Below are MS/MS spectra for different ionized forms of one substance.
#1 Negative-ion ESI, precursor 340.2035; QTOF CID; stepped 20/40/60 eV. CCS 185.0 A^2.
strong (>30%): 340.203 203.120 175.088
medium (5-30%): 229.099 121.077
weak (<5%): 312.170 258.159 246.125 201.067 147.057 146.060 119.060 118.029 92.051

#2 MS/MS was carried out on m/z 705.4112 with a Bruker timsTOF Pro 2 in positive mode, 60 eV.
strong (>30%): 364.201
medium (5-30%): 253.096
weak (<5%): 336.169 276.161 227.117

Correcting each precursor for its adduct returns 341.2108 from 340.2035 as [M-H]-, 341.2110 from 705.4112 as [2M+Na]+.
So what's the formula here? C20H27N3O2. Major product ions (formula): from the [2M+Na]+ precursor, 364.201 C20H27N3NaO2+, 336.169 C18H23N3NaO2+, 253.096 C13H14N2NaO2+, 227.117 C12H16N2NaO+. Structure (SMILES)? C1CC=CCC1CNC(=O)NCc1cccc(NC(=O)C2CCC2)c1.
